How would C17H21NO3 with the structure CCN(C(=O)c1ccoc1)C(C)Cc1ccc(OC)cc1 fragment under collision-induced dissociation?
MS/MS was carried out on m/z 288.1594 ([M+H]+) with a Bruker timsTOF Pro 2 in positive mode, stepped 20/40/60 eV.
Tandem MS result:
- abundant [> 30 %]: 121.065 [C8H9O+]; 149.097 [C10H13O+]
- less abundant [5–30 %]: 77.039 [C6H5+]; 91.054 [C7H7+]
- low abundance [≤ 5 %]: 78.046 [C6H6+]; 95.013 [C5H3O2+]; 109.065 [C7H9O+]; 119.050 [C8H7O+]; 134.073 [C9H10O+]; 140.071 [C7H10NO2+]; 288.160 [C17H22NO3+]
